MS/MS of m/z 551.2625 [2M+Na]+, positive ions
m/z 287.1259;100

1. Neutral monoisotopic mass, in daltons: 264.1362
2. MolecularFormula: C15H20O4
3. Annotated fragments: 287.1259 C15H20NaO4+
4. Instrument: Bruker timsTOF Pro 2
5. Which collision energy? stepped 20/40/60 eV
6. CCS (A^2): 226.1
